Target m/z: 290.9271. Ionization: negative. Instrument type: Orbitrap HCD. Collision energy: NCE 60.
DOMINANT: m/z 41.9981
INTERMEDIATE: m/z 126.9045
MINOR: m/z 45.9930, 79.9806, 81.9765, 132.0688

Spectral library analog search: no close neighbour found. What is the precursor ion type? [M-H]-. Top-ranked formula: C7H5IN2O3. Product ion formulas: 126.9045 I-; 41.9981 CNO-. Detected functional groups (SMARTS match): amide; nitro; benzene ring. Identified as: 4-Iodo-3-nitrobenzamide. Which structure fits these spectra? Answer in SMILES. c1(C(N)=O)ccc(I)c([N+](=O)[O-])c1.
